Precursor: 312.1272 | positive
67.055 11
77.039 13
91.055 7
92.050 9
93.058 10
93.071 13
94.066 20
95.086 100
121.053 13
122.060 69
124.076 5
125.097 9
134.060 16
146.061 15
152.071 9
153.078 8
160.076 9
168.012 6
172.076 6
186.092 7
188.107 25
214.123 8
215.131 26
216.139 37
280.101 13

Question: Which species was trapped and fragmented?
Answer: [M+H-H2O]+
Question: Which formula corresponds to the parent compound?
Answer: C15H23NO5S
Question: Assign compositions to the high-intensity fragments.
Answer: 122.060 C7H8NO+, 95.086 C7H11+, 94.066 C6H8N+
Question: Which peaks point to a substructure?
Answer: 91.055 = benzyl/tropylium, 77.039 = phenyl
Question: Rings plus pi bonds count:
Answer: 5
Question: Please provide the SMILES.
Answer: COC(CS(=O)(=O)Nc1c(O)cccc1CO)C1CCCC1
Question: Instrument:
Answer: Bruker timsTOF Pro 2
Question: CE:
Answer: stepped 20/40/60 eV
Question: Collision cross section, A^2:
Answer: 167.6
